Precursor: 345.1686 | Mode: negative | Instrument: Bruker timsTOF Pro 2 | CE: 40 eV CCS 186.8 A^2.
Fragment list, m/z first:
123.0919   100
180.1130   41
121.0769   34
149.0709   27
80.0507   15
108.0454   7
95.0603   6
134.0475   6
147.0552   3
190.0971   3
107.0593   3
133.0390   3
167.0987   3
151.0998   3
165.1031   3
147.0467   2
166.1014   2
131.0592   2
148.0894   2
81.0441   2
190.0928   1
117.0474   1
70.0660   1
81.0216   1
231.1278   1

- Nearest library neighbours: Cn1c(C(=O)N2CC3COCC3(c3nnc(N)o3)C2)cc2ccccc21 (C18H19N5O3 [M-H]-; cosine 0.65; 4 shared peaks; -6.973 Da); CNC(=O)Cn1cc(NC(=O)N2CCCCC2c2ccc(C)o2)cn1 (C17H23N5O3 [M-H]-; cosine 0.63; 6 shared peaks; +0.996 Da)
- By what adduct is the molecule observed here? [M-H]-
- Which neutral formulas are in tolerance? C10H28Cl2N8O (-1.3 ppm), C16H27F5S (+1.5 ppm), C16H22N6O3 (+1.6 ppm); 49 CHNOPSFCl formulas within 10 ppm
- Best-fit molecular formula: C16H22N6O3
- Which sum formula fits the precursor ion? C16H21N6O3-
- Interpreted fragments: 180.1130 C9H14N3O-, 149.0709 C8H9N2O-, 123.0919 C7H11N2-, 121.0769 C7H9N2-, 80.0507 C5H6N-
- m/z 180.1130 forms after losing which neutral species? C7H7N3O2
- Annotated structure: n1nc(C(=O)O)cn1C1CCCN(C(=O)CCc2cn(C)nc2C)C1
